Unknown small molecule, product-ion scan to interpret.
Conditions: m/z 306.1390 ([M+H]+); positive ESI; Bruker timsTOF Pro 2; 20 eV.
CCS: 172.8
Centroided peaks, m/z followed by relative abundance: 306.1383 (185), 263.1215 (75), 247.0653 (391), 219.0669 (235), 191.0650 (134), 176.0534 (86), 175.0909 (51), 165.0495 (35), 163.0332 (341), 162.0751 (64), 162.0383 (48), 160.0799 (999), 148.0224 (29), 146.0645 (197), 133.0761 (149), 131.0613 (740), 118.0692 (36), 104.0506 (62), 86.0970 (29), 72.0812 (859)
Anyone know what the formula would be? C14H19N5OS. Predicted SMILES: CCCNC(=O)C(C)SCc1nnnn1-c1ccccc1.
